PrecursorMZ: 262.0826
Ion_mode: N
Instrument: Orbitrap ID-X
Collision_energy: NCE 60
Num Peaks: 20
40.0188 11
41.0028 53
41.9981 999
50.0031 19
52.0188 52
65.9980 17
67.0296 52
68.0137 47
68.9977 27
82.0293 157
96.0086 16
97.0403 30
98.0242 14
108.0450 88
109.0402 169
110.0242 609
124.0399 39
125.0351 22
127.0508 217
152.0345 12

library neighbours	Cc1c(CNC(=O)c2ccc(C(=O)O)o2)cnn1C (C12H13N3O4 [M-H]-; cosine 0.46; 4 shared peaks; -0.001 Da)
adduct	[M-H]-
candidate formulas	C8H17F3NO3P (+0.2 ppm), C9H17ClF3NO2 (-0.4 ppm), C7H14ClN7O2 (+0.5 ppm), C7H13F4N3O3 (+2.2 ppm), C12H13N3O4 (-2.8 ppm); 10 CHNOPSFCl formulas within 5 ppm
formula	C12H13N3O4
fragments	127.0508 C5H7N2O2-; 110.0242 C5H4NO2-; 109.0402 C5H5N2O-; 82.0293 C4H4NO-; 41.9981 CNO-
diagnostic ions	41.9981 = cyanate
smiles	C1CC1c1nocc1C(=O)NC1CCC(=O)NC1=O
